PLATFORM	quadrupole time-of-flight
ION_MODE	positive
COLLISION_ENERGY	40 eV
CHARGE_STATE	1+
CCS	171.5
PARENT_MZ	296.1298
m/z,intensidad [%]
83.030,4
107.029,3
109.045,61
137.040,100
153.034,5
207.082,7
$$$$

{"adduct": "[M+H]+", "formula": "C15H18FNO4", "smiles": "CN(CC(=O)O)C(=O)c1ccc(F)c(COCC2CC2)c1"}
